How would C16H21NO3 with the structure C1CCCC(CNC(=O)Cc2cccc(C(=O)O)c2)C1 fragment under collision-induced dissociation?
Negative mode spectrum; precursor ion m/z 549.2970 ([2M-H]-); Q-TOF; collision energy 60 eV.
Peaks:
s, >30%	91.055 [C7H7-] / 135.045 [C8H7O2-] / 230.154 [C15H20NO-] / 274.144 [C16H20NO3-]
